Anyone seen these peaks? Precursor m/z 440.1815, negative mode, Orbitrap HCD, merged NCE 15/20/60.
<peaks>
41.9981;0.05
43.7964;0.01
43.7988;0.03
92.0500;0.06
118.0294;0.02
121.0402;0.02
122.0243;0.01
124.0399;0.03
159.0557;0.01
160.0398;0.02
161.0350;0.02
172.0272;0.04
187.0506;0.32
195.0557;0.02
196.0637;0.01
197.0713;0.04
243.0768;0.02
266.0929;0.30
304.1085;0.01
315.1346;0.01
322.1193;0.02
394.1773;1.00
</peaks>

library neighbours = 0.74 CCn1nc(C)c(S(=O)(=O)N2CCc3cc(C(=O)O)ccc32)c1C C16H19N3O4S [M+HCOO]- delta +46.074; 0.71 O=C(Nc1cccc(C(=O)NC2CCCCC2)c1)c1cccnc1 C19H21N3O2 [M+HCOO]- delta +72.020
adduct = [M+HCOO]-
formula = C22H25N3O4
precursor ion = C23H26N3O6-
neutral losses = CH2O2 (formic acid from the adduct) to 394.1773
smiles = CCOC1CC(NC(=O)c2cccc(NC(=O)c3cccnc3)c2)C12CCCO2
